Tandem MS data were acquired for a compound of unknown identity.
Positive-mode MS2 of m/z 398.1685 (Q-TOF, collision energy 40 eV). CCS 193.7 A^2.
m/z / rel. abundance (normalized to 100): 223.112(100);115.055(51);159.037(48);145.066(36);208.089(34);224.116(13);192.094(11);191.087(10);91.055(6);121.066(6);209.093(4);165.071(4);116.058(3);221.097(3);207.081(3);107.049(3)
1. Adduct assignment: [M+H]+
2. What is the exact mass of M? 397.1602
3. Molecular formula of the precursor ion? C22H22F2N3O2+
4. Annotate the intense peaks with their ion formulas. 159.037 C6H5F2N2O+
5. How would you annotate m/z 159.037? C6H5F2N2O+
6. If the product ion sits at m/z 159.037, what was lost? C16H17NO
7. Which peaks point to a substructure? 107.049 = hydroxybenzyl
8. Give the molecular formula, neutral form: C22H21F2N3O2
9. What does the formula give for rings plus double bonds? 13
10. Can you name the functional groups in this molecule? amide, methoxy, benzene ring, pyrazole
11. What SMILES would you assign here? COc1ccc2c(c1)CN(C(=O)c1ccn(CC(F)F)n1)C(c1ccccc1)C2
12. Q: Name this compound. 2-[1-(2,2-difluoroethyl)-1H-pyrazole-3-carbonyl]-7-methoxy-3-phenyl-1,2,3,4-tetrahydroisoquinoline
